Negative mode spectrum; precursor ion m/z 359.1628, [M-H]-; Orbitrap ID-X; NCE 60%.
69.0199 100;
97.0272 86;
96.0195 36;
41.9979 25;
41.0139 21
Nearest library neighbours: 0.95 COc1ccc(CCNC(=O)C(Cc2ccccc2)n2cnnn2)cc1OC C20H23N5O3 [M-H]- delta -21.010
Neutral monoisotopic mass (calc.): 360.1699
Possible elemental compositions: C20H20N6O (+0.6 ppm), C14H27F3N2O3S (+1.7 ppm), C19H25ClN4O (-4.5 ppm); 37 CHNOPSFCl formulas within 5 ppm
Provide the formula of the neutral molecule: C20H20N6O
Which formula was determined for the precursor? C20H19N6O-
Major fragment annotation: 41.9979 CNO-
Can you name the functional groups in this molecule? amide, benzene ring, indole
2D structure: O=C(NCCc1c[nH]c2ccccc12)C(Cn1cnnn1)c1ccccc1
